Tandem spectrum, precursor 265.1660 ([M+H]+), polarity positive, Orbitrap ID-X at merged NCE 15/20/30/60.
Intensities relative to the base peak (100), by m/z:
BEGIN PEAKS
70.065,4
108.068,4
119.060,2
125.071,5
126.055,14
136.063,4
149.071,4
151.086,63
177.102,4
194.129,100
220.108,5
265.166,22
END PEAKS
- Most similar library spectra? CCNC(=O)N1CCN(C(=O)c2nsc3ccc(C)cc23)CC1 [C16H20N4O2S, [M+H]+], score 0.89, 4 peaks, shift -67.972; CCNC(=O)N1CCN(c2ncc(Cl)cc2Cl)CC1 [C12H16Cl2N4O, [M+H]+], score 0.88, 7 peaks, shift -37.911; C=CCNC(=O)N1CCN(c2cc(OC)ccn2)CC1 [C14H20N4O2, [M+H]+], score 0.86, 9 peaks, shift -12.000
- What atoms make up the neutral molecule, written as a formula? C13H20N4O2
- Note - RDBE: 6
- What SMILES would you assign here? CCNC(=O)N1CCN(c2cc(OC)ccn2)CC1
